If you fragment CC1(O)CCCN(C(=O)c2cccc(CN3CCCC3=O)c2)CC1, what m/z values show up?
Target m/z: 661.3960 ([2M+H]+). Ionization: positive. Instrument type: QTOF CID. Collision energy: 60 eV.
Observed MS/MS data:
119.049 3 C8H7O+
202.087 100 C12H12NO2+
219.114 3 C12H15N2O2+
220.100 6 C15H12N2+
231.113 2 C13H15N2O2+
313.192 58 C19H25N2O2+
